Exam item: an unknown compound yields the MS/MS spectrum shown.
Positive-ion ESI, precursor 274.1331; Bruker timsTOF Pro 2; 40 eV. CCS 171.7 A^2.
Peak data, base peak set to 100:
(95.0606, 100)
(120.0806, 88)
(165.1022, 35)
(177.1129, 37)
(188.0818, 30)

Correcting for [M+Na]+, the parent compound comes out at 274.1331 - 22.9892 = 251.1439 Da.
Of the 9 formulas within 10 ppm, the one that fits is C13H18FN3O (+1.9 ppm, RDBE 6).
Subformula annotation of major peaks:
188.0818 C10H10N3O+, loss of C3H8FNa
120.0806 C8H10N+, loss of C5H8FN2NaO
95.0606 C5H7N2+, loss of C8H11FNNaO
Top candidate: N-(6-fluoropyridin-3-yl)-3-methylazepane-1-carboxamide, C13H18FN3O, SMILES CC1CCCCN(C(=O)Nc2ccc(F)nc2)C1
A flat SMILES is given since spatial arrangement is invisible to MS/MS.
